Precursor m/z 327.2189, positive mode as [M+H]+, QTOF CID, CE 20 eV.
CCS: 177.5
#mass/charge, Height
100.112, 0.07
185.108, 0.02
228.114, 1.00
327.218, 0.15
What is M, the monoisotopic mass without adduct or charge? 326.2107
What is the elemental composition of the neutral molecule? C19H26N4O
Label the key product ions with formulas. 228.114 C13H14N3O+; 100.112 C6H14N+
Name: N-{[1-(2-phenylethyl)-1H-imidazol-2-yl]methyl}azepane-1-carboxamide
Connectivity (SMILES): O=C(NCc1nccn1CCc1ccccc1)N1CCCCCC1
